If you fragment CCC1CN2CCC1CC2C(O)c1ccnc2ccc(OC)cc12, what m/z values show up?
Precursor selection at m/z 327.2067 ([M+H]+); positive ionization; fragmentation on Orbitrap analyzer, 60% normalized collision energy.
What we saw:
[251.1183, 13] (C16H15N2O+); [227.1184, 9] (C14H15N2O+); [210.0916, 10] (C14H12NO+); [198.0916, 20] (C13H12NO+); [186.0917, 31] (C12H12NO+); [184.0760, 18] (C12H10NO+); [173.0836, 11] (C11H11NO+); [172.0759, 46] (C11H10NO+); [167.0731, 10] (C12H9N+); [160.0758, 36] (C10H10NO+); [110.0963, 18] (C7H12N+); [108.0806, 10] (C7H10N+); [84.0806, 9] (C5H10N+); [82.0649, 10] (C5H8N+); [67.0541, 9] (C5H7+); [55.0541, 100] (C4H7+)
